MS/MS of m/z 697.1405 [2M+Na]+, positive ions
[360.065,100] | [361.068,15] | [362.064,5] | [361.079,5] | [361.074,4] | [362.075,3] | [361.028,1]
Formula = C14H15F4NO2S
Rdbe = 6
Instrument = Bruker timsTOF Pro 2
Collision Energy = 20 eV
Ccs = 248.6
